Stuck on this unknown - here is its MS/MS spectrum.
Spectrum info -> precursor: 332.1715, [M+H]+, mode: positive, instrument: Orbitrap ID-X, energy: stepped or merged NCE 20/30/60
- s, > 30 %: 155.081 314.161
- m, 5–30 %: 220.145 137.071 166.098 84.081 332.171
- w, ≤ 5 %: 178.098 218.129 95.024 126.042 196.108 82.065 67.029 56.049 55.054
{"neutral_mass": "331.1644", "precursor_ion": "C16H22N5O3+", "fragments": "314.161 C16H20N5O2+, 220.145 C12H18N3O+, 155.081 C7H11N2O2+", "diagnostic_ions": "84.081 = tetrahydropyridinium (piperidine type)", "formula": "C16H21N5O3", "rdbe": "9", "smiles": "CCCc1cc(C(=O)N2CCC(n3cc(C(=O)O)cn3)CC2)n[nH]1"}
